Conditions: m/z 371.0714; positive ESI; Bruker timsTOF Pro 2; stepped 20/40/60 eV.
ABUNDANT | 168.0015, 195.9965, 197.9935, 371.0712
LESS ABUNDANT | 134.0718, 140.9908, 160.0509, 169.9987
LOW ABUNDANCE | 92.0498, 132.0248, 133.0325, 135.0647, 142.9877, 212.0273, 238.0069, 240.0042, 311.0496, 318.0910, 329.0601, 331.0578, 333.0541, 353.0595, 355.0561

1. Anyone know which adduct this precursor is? [M+H]+
2. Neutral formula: C18H12ClFN4O2
3. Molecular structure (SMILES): Cc1onc(-c2c(F)cccc2Cl)c1C(=O)Nc1nc2ccccc2[nH]1
4. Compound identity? N-(1H-1,3-benzodiazol-2-yl)-3-(2-chloro-6-fluorophenyl)-5-methyl-1,2-oxazole-4-carboxamide
